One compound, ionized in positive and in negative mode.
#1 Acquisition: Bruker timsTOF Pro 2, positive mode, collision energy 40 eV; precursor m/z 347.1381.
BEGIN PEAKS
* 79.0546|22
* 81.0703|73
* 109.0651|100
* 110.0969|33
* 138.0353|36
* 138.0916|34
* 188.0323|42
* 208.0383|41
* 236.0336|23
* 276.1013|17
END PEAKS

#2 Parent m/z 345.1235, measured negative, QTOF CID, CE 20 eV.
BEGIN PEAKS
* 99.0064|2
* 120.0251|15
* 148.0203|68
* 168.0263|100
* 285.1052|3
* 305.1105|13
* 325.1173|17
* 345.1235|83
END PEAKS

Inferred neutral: 346.1308 from 347.1381 as [M+H]+, 346.1308 from 345.1235 as [M-H]-
Formula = C16H18F4N2O2
Fragments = from the [M+H]+ precursor, 208.0383 C8H6F4NO+; 188.0323 C8H5F3NO+; 138.0353 C7H5FNO+; 109.0651 C7H9O+; 81.0703 C6H9+
Smiles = c1(NC(=O)C2CC23CCNCC3)ccc(F)cc1OCC(F)(F)F
